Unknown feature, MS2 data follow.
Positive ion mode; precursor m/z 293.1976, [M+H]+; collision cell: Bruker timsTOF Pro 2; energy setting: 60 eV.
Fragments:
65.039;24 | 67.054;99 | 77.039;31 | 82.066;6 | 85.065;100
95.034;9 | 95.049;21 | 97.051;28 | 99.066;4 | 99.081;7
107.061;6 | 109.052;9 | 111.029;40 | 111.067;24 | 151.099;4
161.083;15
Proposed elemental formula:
C15H24N4O2
Which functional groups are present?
amide, methoxy
Identify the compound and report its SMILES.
n1cn(C2CCCCC2)nc1NC(=O)C1(CCOC)CC1
